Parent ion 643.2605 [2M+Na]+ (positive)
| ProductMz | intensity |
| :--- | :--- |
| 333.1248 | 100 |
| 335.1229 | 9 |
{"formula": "C15H22N2O3S", "instrument": "Bruker timsTOF Pro 2", "collision_energy": "40 eV", "ccs": "252.3"}
